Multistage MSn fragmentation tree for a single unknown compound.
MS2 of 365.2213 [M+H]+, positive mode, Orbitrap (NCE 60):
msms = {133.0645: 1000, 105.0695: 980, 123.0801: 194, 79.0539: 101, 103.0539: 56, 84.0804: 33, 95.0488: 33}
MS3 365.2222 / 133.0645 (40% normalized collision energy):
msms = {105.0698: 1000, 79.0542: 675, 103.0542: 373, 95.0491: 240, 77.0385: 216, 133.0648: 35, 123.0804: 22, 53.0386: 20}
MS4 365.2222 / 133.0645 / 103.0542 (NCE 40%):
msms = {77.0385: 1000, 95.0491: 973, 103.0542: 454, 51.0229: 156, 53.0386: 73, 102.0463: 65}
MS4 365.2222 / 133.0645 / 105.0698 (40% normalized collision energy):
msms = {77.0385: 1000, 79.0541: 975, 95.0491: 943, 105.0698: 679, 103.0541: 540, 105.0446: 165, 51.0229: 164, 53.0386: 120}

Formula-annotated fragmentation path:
C23H29N2O2+, minus C14H20N2O gives C9H9O+, minus CH2O gives C8H7+
C23H29N2O2+, minus C14H20N2O gives C9H9O+, minus CO gives C8H9+
- Based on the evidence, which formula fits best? C23H28N2O2
- Molecular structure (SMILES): Cc1cccc(C(=O)NC2(C)CCN(C(=O)c3cccc(C)c3C)C2)c1C
